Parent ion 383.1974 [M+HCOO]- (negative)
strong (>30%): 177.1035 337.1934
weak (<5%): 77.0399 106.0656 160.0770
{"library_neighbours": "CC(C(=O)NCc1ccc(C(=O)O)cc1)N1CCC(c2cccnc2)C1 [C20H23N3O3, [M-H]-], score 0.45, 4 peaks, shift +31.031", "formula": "C21H26N2O2", "fragments": "337.1934 C21H25N2O2-, 177.1035 C10H13N2O-", "name": "N-benzyl-2-[3-(4-ethylphenyl)propanamido]propanamide", "smiles": "C(NC(=O)C(C)NC(=O)CCc1ccc(CC)cc1)c1ccccc1", "instrument": "Bruker timsTOF Pro 2", "collision_energy": "stepped 20/40/60 eV", "ccs": "199.2"}
